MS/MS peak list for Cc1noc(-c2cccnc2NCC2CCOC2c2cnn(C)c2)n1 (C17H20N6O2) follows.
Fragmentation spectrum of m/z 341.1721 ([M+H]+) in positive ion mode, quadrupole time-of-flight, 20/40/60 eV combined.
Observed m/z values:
Big peaks, >30%:
133.0400 153.1026 189.0774
Mid-size peaks, 5-30%:
78.0344 93.0452 106.0291 148.0511 165.1027
